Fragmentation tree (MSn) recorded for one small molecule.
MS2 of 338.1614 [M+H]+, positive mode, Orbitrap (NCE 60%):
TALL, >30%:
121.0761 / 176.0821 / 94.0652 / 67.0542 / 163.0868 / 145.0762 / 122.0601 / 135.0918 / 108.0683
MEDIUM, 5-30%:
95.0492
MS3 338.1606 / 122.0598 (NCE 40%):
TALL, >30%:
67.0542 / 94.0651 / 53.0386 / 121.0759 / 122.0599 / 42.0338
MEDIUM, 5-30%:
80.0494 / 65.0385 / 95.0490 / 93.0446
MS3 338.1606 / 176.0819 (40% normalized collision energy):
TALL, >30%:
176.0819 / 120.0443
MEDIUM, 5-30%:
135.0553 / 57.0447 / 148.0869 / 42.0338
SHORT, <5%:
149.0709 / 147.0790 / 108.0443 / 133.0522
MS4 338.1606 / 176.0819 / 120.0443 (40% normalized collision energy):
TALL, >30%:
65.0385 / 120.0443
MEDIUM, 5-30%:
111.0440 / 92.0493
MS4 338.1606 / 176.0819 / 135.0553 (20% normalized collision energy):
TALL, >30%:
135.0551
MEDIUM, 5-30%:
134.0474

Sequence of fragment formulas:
C18H20N5O2+, minus C9H10N2O gives C9H10N3O+, minus C2H4N2 gives C7H6NO+
C18H20N5O2+, minus C9H10N2O gives C9H10N3O+, minus C2H3N gives C7H7N2O+
Formula: C18H19N5O2. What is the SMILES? Cc1ncc(C(=O)Oc2ccc(-c3ncn(C)n3)cc2)c(C(C)C)n1.
